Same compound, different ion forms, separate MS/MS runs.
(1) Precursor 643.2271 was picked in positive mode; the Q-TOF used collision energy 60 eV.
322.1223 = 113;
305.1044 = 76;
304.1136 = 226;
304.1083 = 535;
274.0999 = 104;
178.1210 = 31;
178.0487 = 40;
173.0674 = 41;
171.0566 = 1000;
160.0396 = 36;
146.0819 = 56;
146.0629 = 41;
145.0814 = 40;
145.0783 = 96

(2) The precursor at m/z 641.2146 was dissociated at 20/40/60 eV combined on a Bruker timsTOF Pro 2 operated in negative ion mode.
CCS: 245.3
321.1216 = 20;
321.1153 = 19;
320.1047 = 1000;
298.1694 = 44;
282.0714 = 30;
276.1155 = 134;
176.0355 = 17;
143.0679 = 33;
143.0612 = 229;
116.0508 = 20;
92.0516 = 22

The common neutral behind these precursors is 321.1099 from 643.2271 as [2M+H]+, 321.1109 from 641.2146 as [2M-H]-.
Formula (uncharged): C18H15N3O3. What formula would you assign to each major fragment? from the [2M+H]+ precursor, 304.1083 C18H14N3O2+; 274.0999 C17H12N3O+; 178.0487 C9H8NO3+; 171.0566 C10H7N2O+; 160.0396 C9H6NO2+. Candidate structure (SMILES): Cc1ccc(C(=O)O)cc1NC(=O)c1cnn(-c2ccccc2)c1.
